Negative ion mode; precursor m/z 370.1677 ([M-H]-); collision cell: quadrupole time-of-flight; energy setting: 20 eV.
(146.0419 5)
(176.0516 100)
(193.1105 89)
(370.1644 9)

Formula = C19H22FN5O2
Fragments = 176.0516 C10H7FNO-, 146.0419 C9H5FN-
Smiles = COc1ccnc(N2CCN(C(=O)NC3CC3c3ccc(F)cc3)CC2)n1
